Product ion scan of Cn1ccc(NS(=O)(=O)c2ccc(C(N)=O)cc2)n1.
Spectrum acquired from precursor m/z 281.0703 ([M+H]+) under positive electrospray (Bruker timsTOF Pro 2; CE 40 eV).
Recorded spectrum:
strong (>30%): 96.0562 97.0640
medium (5-30%): 131.0615 132.0681 145.0766 172.0883
weak (<5%): 69.0454 103.0178 143.0609 157.0651
CCS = 166.3
